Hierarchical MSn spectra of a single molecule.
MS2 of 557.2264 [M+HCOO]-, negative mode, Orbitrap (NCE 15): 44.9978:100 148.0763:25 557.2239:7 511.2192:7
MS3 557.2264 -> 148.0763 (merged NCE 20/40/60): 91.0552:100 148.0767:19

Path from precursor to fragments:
C30H32F3N2O5- -(C21H22F3NO4)-> C9H10NO-
Formula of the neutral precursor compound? C29H31F3N2O3. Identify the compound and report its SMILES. CNC(=O)C(c1ccccc1)N1CCc2cc(OC)c(OC)cc2C1CCc1ccc(C(F)(F)F)cc1. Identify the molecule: Almorexant.
